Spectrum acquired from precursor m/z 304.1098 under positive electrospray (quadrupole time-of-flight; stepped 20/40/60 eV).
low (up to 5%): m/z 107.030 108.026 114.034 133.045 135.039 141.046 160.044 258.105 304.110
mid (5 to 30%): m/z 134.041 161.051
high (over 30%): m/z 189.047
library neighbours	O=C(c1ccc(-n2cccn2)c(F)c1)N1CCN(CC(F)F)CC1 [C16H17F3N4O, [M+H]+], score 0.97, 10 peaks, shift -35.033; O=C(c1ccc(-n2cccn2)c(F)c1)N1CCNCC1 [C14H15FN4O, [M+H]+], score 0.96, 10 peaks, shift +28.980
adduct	[M+H]+
formula	C15H14FN3O3
fragments	189.047 C10H6FN2O+; 161.051 C9H6FN2+; 134.041 C8H5FN+; 108.026 C6H3FN+; 107.030 C7H4F+
smiles	O=C(O)C1CCCN1C(=O)c1ccc(-n2cccn2)c(F)c1
